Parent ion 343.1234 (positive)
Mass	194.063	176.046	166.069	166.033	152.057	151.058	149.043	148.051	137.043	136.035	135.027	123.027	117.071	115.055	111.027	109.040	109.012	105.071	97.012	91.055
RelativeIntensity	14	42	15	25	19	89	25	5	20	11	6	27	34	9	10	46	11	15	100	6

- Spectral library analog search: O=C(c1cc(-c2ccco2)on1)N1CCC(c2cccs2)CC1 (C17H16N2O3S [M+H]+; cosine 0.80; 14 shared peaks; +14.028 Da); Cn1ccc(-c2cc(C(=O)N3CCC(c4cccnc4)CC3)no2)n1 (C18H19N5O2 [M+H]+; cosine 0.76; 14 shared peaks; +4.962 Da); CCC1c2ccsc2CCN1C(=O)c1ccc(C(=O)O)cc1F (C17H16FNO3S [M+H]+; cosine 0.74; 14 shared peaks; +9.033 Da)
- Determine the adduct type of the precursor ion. [M+H]+
- Candidate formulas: C8H18F4N4O6 (-0.4 ppm), C22H15FN2O (-2.1 ppm), C17H18N4O2S (+3.1 ppm), C19H16F2N2O2 (-5.4 ppm), C12H19ClN8S (+5.6 ppm); 76 CHNOPSFCl formulas within 10 ppm
- Top-ranked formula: C17H18N4O2S
- Peak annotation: 176.046 C8H6N3O2+, 151.058 C9H11S+, 123.027 C7H7S+, 109.040 C5H5N2O+, 97.012 C5H5S+
- Canonical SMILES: c1(-c2ccn(C)n2)cc(C(=O)N2CCC(c3ccsc3)CC2)no1
- Substance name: 1-[5-(1-methyl-1H-pyrazol-3-yl)-1,2-oxazole-3-carbonyl]-4-(thiophen-3-yl)piperidine
- Which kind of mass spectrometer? Bruker timsTOF Pro 2
- CE: 40 eV
- Collision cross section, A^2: 185.5
